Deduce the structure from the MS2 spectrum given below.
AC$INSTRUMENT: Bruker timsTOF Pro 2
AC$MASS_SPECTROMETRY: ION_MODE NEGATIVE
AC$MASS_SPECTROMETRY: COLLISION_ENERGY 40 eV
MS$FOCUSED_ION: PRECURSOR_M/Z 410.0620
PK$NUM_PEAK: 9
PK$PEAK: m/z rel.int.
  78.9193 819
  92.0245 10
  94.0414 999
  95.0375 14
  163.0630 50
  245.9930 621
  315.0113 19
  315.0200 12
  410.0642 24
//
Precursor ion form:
[M-H]-
What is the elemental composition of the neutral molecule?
C19H18BrN5O
Structure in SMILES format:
Cc1nc(-c2cccc(Br)c2)ccc1C(=O)NCCNc1ncccn1
